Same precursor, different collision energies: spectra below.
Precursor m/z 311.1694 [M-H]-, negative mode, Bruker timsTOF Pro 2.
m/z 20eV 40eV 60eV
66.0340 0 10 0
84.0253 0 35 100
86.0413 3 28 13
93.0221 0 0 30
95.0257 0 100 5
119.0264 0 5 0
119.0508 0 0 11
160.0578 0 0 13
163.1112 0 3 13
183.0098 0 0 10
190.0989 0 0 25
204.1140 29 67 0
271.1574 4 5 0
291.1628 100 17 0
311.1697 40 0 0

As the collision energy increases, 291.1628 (C15H20FN4O-) gives way to 84.0253 (C4H3FN-) as the dominant ion.
- State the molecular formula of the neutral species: C15H22F2N4O
- Structure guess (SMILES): O=C(Nc1cn(C)nc1C1CCCCC1)N1CCC(F)(F)C1
